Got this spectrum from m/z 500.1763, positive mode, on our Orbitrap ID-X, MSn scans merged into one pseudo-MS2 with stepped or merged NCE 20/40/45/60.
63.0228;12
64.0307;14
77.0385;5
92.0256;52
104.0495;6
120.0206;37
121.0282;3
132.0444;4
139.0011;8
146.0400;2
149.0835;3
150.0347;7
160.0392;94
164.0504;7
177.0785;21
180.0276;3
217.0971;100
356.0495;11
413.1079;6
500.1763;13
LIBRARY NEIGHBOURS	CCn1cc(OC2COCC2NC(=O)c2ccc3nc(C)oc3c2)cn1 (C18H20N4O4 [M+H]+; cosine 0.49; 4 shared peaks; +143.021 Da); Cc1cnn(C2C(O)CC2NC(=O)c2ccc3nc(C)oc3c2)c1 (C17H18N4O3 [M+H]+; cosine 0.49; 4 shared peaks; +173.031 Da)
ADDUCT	[M+H]+
CANDIDATE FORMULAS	C24H26FN5O4S (+0.1 ppm), C23H31Cl2F4NO2 (+4.5 ppm), C14H27ClF5N9OS (+4.5 ppm); 179 CHNOPSFCl formulas within 5 ppm
FORMULA	C24H26FN5O4S
PRECURSOR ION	C24H27FN5O4S+
FRAGMENTS	413.1079 C20H18FN4O3S+; 356.0495 C17H11FN3O3S+; 217.0971 C12H13N2O2+; 160.0392 C9H6NO2+; 132.0444 C8H6NO+; 104.0495 C7H6N+; 77.0385 C6H5+; 63.0228 C5H3+
NEUTRAL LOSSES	C4H9NO (morpholine) to 413.1079
NAME	N-(2-FLUOROPHENYL)-5-[(4-{[3-(MORPHOLIN-4-YL)PROPYL]CARBAMOYL}PHENOXY)METHYL]-1,3,4-THIADIAZOLE-2-CARBOXAMIDE
SMILES	O=C(NCCCN1CCOCC1)c1ccc(OCc2nnc(C(=O)Nc3ccccc3F)s2)cc1
